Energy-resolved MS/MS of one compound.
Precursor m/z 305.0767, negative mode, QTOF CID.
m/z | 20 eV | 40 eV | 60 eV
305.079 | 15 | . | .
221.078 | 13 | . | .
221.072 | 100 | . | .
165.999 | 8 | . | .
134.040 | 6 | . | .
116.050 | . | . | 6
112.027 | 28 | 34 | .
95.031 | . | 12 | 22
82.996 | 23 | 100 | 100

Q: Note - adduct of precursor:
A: [M-H]-
Q: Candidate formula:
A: C15H15FN2O2S
Q: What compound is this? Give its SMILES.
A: CN(Cc1ccc(F)cc1)C(=O)CNC(=O)c1cccs1
